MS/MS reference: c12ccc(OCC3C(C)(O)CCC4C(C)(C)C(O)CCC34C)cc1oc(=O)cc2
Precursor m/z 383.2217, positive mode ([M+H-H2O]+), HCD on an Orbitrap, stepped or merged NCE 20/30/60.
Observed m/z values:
mid-size peaks: 95.0851 105.0697 107.0851 109.1009 119.0849 133.1008 147.1174 383.2219
big peaks: 163.0386 203.1793
